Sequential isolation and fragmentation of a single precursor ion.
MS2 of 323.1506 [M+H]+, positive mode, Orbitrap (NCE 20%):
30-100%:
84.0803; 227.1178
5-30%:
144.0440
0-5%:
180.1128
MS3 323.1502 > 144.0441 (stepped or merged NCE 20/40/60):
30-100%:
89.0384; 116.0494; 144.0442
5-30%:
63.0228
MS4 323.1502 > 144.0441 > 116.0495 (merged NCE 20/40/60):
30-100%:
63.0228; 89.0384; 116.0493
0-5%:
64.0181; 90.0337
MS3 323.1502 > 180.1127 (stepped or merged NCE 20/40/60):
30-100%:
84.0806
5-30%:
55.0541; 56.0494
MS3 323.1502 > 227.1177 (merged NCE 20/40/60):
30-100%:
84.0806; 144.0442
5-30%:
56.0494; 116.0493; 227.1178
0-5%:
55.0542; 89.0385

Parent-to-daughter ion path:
C18H19N4O2+ -(C9H13N3O)-> C9H6NO+ -(CO)-> C8H6N+
C18H19N4O2+ -(C9H5NO)-> C9H14N3O+
C18H19N4O2+ -(C4H4N2O)-> C14H15N2O+
Formula	C18H18N4O2
Smiles	O(c1cccnn1)C1CCCN(C(=O)c2c[nH]c3ccccc23)C1
